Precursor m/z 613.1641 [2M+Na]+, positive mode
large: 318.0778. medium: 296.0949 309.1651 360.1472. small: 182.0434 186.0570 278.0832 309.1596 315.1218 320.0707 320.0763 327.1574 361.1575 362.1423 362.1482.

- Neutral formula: C14H17NO4S
- Major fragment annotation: 318.0778 C14H17NNaO4S+; 278.0832 C12H17NNaO3S+
- What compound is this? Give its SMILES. Cc1ccc(S(=O)(=O)NC2C=CC(C(=O)O)C2)cc1C
- Library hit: 4-(3,4-dimethylbenzenesulfonamido)cyclopent-2-ene-1-carboxylic acid
- Instrument: Bruker timsTOF Pro 2
- Which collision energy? 20 eV
- CCS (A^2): 240.4
